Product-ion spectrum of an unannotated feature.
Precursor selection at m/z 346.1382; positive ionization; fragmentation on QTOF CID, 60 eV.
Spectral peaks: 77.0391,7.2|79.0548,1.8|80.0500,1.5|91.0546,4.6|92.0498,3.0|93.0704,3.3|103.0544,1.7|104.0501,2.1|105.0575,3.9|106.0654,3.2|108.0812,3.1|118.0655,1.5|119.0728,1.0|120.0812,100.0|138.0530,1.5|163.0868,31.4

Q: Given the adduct [M+H]+, what is the neutral mass? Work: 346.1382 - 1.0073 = 345.1309 Da.
Elemental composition C15H18F3N3O3 (+2.6 ppm, RDBE 7), picked from 67 formulas within 10 ppm.
Annotated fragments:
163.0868 C9H11N2O+, loss of C6H8F3NO2
120.0812 C8H10N+, loss of C7H9F3N2O3
108.0812 C7H10N+, loss of C8H9F3N2O3
106.0654 C7H8N+, loss of C8H11F3N2O3
105.0575 C7H7N+, loss of C8H12F3N2O3
91.0546 C7H7+, loss of C8H12F3N3O3
77.0391 C6H5+, loss of C9H14F3N3O3
Bond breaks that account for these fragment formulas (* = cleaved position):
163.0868 *C(=O)NCc1cnc(C)cc1C
120.0812 *Cc1cnc(C)cc1C
108.0812 *c1cnc(C)cc1C
106.0654 *c1cnc(C)cc1C
What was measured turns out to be Cc1cc(C)c(CNC(=O)N2CC(C(=O)O)C(C(F)(F)F)C2)cn1, i.e. C15H18F3N3O3.
